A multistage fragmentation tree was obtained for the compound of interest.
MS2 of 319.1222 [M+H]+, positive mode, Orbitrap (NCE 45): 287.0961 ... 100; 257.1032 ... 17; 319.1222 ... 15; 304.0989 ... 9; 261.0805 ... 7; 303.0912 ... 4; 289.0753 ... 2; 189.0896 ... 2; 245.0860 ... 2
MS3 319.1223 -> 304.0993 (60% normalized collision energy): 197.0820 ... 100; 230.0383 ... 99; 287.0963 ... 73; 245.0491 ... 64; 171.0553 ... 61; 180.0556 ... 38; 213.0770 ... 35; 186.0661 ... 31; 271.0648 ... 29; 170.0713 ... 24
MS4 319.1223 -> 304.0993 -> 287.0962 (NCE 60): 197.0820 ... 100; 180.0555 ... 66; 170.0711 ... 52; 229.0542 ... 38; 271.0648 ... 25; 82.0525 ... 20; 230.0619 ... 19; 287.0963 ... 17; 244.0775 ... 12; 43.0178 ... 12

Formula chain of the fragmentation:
C15H19N4O2S+ -(CH3)-> C14H16N4O2S+ -(HO)-> C14H15N4OS+
Formula: C15H18N4O2S
Smiles: COc1ccc(NC(C)=O)cc1Nc1nc(SC)ncc1C
